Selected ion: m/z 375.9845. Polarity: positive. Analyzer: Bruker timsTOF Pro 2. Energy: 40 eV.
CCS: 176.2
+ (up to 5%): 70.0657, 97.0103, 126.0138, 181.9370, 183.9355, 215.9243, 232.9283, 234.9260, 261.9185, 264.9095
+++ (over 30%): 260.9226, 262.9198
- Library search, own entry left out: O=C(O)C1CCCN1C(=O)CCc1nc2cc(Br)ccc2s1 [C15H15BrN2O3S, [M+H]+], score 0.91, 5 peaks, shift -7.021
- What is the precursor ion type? [M+H]+
- Neutral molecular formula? C13H14BrNO5S
- Write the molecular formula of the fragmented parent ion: C13H15BrNO5S+
- Annotated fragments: 260.9226 C8H6BrO3S+; 215.9243 C7H5BrOS+; 181.9370 C7H3BrO+; 126.0138 C6H6OS+; 70.0657 C4H8N+
- Putative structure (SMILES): CS(=O)(=O)c1cc(C(=O)N2CCCC2C(=O)O)ccc1Br
